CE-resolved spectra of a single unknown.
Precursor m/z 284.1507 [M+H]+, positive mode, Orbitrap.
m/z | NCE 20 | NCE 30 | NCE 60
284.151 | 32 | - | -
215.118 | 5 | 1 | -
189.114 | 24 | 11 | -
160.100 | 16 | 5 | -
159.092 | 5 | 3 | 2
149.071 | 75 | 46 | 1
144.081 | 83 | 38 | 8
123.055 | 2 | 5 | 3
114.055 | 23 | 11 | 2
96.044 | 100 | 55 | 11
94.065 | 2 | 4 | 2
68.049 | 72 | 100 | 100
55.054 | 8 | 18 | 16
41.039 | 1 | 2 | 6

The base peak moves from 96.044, C5H6NO+, at the lowest energy to 68.049, C4H6N+, at the highest.
Write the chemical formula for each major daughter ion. 189.114 C10H13N4+; 96.044 C5H6NO+; 68.049 C4H6N+. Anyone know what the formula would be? C15H17N5O. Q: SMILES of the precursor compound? n1nc(CN(C)c2ccccc2)cn1Cc1coc(C)n1.
